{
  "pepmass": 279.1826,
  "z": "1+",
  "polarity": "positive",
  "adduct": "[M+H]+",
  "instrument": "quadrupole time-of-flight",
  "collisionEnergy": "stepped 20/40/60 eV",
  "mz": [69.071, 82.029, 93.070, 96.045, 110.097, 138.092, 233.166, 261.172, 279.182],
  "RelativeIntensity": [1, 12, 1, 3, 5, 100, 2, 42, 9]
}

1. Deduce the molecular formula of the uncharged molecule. C14H22N4O2
2. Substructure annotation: alcohol
3. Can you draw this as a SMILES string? CC(C)(O)Cc1cn(Cc2coc(C(C)(C)C)n2)nn1
